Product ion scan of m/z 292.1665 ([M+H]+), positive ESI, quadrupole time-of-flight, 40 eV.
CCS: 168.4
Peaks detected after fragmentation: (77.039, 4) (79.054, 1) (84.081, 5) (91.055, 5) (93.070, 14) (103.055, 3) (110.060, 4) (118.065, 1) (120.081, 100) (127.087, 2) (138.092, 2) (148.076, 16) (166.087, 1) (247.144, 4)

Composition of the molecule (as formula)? C15H21N3O3
Report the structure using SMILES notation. CC(C)c1ccc(C(=O)N2CCCC(O)(C(N)=O)C2)nc1
Name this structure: 3-hydroxy-1-[5-(propan-2-yl)pyridine-2-carbonyl]piperidine-3-carboxamide
